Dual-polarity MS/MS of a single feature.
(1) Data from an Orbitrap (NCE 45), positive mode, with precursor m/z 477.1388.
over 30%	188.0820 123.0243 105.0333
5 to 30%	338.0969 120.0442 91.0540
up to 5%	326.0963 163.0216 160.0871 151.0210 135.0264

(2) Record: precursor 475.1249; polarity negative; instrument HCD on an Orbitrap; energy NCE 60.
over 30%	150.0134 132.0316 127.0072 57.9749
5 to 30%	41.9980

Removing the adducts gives 476.1315 from 477.1388 as [M+H]+, 476.1322 from 475.1249 as [M-H]-.
- What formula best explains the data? C25H21FN4O3S
- Top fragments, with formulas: from the [M-H]- precursor, 41.9980 CNO-
- Translate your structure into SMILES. COc1ccccc1-n1c(CNC(=O)c2ccccc2F)nnc1SCC(=O)c1ccccc1
